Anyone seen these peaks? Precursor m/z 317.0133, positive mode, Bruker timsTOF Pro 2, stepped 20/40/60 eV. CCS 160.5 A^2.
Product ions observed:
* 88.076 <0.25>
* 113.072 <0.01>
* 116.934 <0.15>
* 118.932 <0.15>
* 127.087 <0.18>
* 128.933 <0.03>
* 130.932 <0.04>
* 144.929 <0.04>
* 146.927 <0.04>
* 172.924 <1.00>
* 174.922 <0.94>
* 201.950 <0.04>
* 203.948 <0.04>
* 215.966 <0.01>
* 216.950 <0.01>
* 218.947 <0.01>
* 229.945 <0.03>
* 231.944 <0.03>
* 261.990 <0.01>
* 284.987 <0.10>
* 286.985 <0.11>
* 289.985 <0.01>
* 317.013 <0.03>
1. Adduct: [M+H]+
2. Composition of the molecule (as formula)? C11H13BrN2O4
3. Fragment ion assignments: 284.987 C10H10BrN2O3+, 172.924 C5H2BrO2+, 127.087 C6H11N2O+, 116.934 C3H2Br+, 88.076 C4H10NO+
4. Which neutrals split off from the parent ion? CH4O (methanol) to 284.987
5. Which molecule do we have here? 1-(3-bromofuran-2-carbonyl)-3-(2-methoxyethyl)imidazolidin-4-one
6. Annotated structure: COCCN1CN(C(=O)c2occc2Br)CC1=O
